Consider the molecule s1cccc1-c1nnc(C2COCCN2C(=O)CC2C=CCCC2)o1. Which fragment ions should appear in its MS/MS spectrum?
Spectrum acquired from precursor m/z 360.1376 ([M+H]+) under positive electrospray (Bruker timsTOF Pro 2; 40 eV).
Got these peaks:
mass:86.061; y:999; id:C4H8NO+ | mass:153.012; y:897; id:C6H5N2OS+ | mass:81.070; y:423; id:C6H9+ | mass:95.086; y:91; id:C7H11+ | mass:79.055; y:84; id:C6H7+ | mass:110.990; y:54 | mass:110.006; y:48
Collision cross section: 270.9
